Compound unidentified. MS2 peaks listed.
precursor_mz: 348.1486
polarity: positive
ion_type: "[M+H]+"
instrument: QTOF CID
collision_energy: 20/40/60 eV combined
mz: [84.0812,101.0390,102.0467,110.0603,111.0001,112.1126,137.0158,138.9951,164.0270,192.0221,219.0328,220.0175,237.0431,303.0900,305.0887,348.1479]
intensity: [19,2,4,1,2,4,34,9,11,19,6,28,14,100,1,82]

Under [M+H]+, neutral M equals 348.1486 - 1.0073 = 347.1413 Da.
Mass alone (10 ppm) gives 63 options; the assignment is C18H22ClN3O2, error +3.7 ppm, RDBE 9.
What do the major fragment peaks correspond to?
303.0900 C16H16ClN2O2+, loss of dimethylamine or ethylamine (C2H7N)
237.0431 C11H10ClN2O2+, loss of C7H13N
220.0175 C11H7ClNO2+, loss of C7H16N2
192.0221 C10H7ClNO+, loss of C8H16N2O
84.0812 C5H10N+, loss of C13H13ClN2O2
Best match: 2-[2-(4-chlorophenyl)-1,3-oxazol-4-yl]-N-[(1R,2R)-2-(dimethylamino)cyclopentyl]acetamide (C18H22ClN3O2), SMILES CN(C)C1CCCC1NC(=O)Cc1coc(-c2ccc(Cl)cc2)n1
